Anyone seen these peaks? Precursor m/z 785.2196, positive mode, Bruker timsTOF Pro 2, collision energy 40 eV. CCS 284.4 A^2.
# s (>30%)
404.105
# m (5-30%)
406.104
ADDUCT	[2M+Na]+
FORMULA	C20H19N3O3S
